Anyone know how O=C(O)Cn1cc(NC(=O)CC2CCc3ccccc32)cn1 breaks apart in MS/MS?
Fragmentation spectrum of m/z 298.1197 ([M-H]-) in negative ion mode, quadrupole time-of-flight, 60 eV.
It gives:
#M/Z, Relative intensity, label
92.0250, 32, C4H2N3-
94.0412, 100, C4H4N3-
108.0189, 79, C4H2N3O-
115.0548, 94, C9H7-
127.0553, 71, C10H7-
129.0694, 20, C10H9-
154.0676, 8, C11H8N-
157.0676, 12, C11H9O-
